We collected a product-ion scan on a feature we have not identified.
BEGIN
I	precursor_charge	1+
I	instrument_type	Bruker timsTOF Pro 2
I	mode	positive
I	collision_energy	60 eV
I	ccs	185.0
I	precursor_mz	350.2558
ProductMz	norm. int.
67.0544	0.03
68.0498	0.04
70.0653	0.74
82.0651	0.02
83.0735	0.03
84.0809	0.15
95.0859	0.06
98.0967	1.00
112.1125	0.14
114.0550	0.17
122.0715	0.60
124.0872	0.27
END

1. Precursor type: [M+H]+
2. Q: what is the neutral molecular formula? C18H31N5O2
3. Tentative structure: CC(CC1CCCN1C(=O)OC(C)(C)C)NC1CCCn2ncnc21
